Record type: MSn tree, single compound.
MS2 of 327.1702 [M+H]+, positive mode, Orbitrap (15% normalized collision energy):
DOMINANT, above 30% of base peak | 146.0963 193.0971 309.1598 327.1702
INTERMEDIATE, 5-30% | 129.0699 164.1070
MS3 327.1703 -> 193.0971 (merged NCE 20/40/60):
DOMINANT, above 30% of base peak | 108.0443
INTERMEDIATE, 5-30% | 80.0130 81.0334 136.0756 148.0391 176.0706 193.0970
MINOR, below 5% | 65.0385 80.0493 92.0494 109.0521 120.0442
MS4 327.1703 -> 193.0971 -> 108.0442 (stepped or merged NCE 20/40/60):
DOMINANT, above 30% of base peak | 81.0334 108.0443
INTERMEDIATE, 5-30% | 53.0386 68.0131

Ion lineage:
C19H23N2O3+ -(C9H10O)-> C10H13N2O2+ -(C4H7NO)-> C6H6NO+
Formula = C19H22N2O3
Smiles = CCOc1ccc(NC(=O)NCC2(O)Cc3ccccc3C2)cc1
